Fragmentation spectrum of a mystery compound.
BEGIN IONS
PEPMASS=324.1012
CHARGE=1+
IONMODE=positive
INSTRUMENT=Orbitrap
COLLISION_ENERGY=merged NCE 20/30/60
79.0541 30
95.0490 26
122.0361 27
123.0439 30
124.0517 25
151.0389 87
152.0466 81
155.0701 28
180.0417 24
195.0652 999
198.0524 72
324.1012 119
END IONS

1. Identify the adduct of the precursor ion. [M+H]+
2. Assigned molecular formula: C14H17N3O4S
3. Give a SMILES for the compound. CCc1nnc(NC(=O)c2cc(OC)c(OC)cc2OC)s1
